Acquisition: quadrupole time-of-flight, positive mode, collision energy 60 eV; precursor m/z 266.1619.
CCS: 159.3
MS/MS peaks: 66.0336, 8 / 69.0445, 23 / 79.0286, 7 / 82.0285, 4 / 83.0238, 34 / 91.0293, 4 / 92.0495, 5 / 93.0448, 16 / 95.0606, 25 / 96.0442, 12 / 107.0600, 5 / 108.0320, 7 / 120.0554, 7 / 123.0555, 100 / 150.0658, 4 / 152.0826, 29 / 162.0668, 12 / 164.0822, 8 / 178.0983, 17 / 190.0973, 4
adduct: [M+H]+
formula: C12H19N5O2
smiles: COc1cc(C)nc(N2CCC(NC(N)=O)CC2)n1
